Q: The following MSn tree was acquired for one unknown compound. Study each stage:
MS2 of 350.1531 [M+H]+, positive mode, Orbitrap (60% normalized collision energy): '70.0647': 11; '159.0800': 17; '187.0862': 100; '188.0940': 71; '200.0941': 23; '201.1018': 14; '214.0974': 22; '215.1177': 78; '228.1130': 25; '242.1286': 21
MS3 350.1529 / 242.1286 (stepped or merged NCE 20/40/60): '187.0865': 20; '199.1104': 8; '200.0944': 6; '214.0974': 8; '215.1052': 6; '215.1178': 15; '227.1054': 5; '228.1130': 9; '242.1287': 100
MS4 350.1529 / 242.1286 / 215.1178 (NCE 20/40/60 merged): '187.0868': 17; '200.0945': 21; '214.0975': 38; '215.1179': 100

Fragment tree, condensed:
C17H24N3O3S+, minus C3H8O2S gives C14H16N3O+, minus CHN gives C13H15N2O+
FORMULA: C17H23N3O3S
NAME: 2-(3-METHOXYPHENYL)-5-(PROPANE-1-SULFONYL)-4H,5H,6H,7H,8H-PYRAZOLO[1,5-A][1,4]DIAZEPINE
SMILES: c1(OC)cccc(-c2cc3n(n2)CCCN(S(=O)(=O)CCC)C3)c1
